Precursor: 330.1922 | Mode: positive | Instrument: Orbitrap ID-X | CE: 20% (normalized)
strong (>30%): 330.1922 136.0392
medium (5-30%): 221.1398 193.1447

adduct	[M+H]+
formula	C17H23N5O2
rdbe	9
name	2-METHOXY-5-[4-(4-PROPYL-4H-1,2,4-TRIAZOL-3-YL)PIPERIDINE-1-CARBONYL]PYRIDINE
smiles	C(C)Cn1cnnc1C1CCN(C(=O)c2ccc(OC)nc2)CC1
